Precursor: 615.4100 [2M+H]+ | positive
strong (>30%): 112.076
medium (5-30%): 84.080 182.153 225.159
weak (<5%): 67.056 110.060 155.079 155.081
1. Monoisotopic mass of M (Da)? 307.2008
2. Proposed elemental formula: C15H25N5O2
3. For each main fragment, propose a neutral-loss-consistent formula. 225.159 C12H21N2O2+, 182.153 C11H20NO+, 112.076 C6H10NO+, 84.080 C5H10N+, 67.056 C5H7+
4. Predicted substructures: amide, urea, piperidine, pyrazole
5. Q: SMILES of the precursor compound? CC(C)C(C)NC(=O)C1CCN(C(=O)Nc2cn[nH]c2)CC1
6. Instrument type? Bruker timsTOF Pro 2
7. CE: 60 eV
8. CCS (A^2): 257.9
